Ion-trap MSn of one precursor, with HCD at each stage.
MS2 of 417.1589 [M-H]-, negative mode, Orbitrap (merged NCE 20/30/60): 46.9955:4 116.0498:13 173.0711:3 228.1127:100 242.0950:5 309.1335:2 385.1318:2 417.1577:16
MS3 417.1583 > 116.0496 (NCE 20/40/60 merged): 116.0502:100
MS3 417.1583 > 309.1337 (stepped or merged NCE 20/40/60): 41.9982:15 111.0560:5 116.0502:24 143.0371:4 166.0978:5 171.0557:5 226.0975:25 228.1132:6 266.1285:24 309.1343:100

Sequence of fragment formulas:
C20H25N4O4S- -(C12H19N3O4S)-> C8H6N-
{"formula": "C20H26N4O4S", "smiles": "COC(=O)C(CCSC)NC(=O)N1CCN(C(=O)c2c[nH]c3ccccc23)CC1"}
